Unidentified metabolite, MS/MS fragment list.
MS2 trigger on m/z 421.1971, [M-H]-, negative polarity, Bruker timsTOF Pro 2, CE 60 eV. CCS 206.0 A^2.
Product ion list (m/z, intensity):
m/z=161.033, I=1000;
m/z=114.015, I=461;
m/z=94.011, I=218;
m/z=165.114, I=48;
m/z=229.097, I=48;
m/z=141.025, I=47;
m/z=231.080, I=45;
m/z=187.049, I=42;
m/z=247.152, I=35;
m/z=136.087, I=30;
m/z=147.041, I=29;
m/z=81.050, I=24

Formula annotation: C20H25F3N6O
Structure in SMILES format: O=C(NCc1nnc2n1CCCCC2)C1CCN(c2ccc(C(F)(F)F)cn2)CC1
